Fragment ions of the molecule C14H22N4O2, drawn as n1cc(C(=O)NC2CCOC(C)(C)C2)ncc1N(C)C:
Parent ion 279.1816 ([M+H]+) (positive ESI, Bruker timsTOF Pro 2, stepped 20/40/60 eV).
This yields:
+++ [30-100%] at m/z 150.067 [C7H8N3O+]; 95.061; 279.182 [C14H23N4O2+]; 167.094 [C7H11N4O+].
++ [5-30%] at m/z 80.038 [C4H4N2+]; 223.120 [C10H15N4O2+]; 122.072 [C6H8N3+]; 95.086 [C7H11+].
